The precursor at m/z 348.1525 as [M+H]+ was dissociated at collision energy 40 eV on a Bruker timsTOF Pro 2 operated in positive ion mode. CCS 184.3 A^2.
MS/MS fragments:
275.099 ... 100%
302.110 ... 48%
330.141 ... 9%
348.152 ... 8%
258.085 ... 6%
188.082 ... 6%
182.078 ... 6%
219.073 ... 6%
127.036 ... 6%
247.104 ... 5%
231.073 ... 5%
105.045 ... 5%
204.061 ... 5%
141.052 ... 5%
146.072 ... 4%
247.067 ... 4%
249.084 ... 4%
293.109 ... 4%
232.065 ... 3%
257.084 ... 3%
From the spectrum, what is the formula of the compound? C18H19F2N3O2
What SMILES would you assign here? CCNC(=O)c1cc(N2CCOC(c3ccc(F)c(F)c3)C2)ccn1
Structure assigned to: 4-[2-(3,4-difluorophenyl)morpholin-4-yl]-N-ethylpyridine-2-carboxamide
